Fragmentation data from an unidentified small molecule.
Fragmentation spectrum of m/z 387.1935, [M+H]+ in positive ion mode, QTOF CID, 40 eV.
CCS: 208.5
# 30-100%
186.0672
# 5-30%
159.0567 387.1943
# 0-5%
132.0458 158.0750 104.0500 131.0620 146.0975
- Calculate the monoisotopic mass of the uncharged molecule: 386.1855
- Precursor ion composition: C22H23N6O+
- Determine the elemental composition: C22H22N6O
- What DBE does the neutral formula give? 15
- Functional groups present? amide; benzene ring; pyrazole
- Exam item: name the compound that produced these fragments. N-[1-(2,5-dimethylphenyl)-5-methyl-1H-pyrazol-4-yl]-2-methyl-4-(1H-1,2,4-triazol-1-yl)benzamide
- Candidate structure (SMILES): Cc1ccc(C)c(-n2ncc(NC(=O)c3ccc(-n4cncn4)cc3C)c2C)c1
